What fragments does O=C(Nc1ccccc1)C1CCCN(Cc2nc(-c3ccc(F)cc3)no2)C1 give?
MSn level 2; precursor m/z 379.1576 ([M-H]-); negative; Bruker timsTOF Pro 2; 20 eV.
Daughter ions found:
215.120 999
203.119 867 C12H15N2O-
379.156 662 C21H20FN4O2-
92.051 84 C6H6N-
216.132 33
188.128 28
